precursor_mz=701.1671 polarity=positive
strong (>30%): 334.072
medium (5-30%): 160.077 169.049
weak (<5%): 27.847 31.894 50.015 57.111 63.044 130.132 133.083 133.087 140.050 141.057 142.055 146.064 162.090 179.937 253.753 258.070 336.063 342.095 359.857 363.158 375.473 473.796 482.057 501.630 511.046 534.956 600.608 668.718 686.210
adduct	[2M+Na]+
neutral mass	339.0887
formula	C17H14ClN5O
fragments	160.077 C10H10NO+
smiles	O=C(Cn1nnc(-c2cccc(Cl)c2)n1)N1CCc2ccccc21
name	2-[5-(3-chlorophenyl)-2H-1,2,3,4-tetrazol-2-yl]-1-(2,3-dihydro-1H-indol-1-yl)ethan-1-one
instrument	Bruker timsTOF Pro 2
collision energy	60 eV
ccs	289.9
